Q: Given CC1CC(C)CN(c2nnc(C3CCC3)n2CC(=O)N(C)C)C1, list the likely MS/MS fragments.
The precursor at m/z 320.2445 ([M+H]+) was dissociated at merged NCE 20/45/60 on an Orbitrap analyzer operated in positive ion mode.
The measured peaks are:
MAJOR (30-100%): [58.0652 [C3H8N+] 292.2139 [C15H26N5O+] 320.2445 [C17H30N5O+]]
MODERATE (5-30%): [44.0496 [C2H6N+] 86.0601 [C4H8NO+] 166.1342 219.1610 [C12H19N4+]]
MINOR (0-5%): [43.0180 [C2H3O+] 55.0543 [C4H7+] 123.0667 [C5H7N4+] 137.0824 [C6H9N4+] 151.0617 [C6H7N4O+] 191.1294 [C10H15N4+] 206.1531 247.1560 [C13H19N4O+]]
